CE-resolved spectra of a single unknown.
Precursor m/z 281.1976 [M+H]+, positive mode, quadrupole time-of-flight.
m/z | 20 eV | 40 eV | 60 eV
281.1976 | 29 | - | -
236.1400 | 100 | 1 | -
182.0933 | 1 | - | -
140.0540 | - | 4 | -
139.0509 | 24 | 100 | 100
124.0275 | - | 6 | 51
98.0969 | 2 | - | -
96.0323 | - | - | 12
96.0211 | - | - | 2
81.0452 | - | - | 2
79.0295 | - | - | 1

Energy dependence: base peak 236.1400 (C12H18N3O2+) at low CE -> 139.0509 (C6H7N2O2+) at high CE.
For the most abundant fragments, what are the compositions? 236.1400 C12H18N3O2+; 139.0509 C6H7N2O2+; 124.0275 C5H4N2O2+; 96.0323 C4H4N2O+
Assigned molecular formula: C14H24N4O2
Proposed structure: COc1cc(C(=O)N2CCCC(N(C)C)CC2)nn1C
